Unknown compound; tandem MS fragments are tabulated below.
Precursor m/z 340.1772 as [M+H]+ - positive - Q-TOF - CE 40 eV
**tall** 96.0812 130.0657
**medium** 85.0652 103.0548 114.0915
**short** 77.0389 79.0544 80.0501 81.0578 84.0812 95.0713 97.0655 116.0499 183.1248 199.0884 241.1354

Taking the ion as [M+H]+, the neutral mass is 340.1772 - 1.0073 = 339.1699 Da.
Mass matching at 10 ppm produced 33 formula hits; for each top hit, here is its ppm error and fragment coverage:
C18H21N5O2 +1.2 ppm, 100%
C15H22FN5O3 -2.2 ppm, 100%
C16H26N3O3P -3.7 ppm, 100%
Parsimony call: C18H21N5O2 (+1.2 ppm, RDBE 11) beats C15H22FN5O3, which covers the fragments equally but needs more heteroatom kinds.
Candidate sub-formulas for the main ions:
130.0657 C9H8N+, loss of C9H14N4O2
114.0915 C6H12NO+, loss of C12H10N4O
103.0548 C8H7+, loss of C10H15N5O2
96.0812 C6H10N+, loss of C12H12N4O2
85.0652 C5H9O+, loss of C13H13N5O
Product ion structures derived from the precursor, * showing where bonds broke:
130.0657 *CCc1ccc(C#N)cc1
114.0915 *CC1(O)CCCN(*)C1
103.0548 *CCc1ccc(*)cc1
Pretty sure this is N#Cc1ccc(CCC(=O)N2CCCC(O)(Cn3ccnn3)C2)cc1 - formula checks out as C18H21N5O2.
